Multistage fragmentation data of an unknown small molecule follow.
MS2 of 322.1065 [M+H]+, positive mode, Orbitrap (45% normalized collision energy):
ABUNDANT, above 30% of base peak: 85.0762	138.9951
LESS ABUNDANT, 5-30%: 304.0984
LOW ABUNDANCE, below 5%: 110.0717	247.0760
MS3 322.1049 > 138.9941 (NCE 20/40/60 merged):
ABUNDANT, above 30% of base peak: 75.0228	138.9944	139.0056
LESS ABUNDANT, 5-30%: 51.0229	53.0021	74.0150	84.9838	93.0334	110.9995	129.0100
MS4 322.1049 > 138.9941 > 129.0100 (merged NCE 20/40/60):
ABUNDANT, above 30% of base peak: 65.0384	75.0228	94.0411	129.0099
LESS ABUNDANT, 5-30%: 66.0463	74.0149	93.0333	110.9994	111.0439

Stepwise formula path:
C14H17ClN5O2+ -(C7H13N5O)-> C7H4ClO+
formula: C14H16ClN5O2
smiles: COc1nc(CNC(=O)c2ccccc2Cl)nc(N(C)C)n1
